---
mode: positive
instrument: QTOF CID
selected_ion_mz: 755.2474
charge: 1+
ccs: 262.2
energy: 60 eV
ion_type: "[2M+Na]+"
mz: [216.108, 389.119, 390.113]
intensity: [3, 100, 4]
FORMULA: C14H26N2O5S2
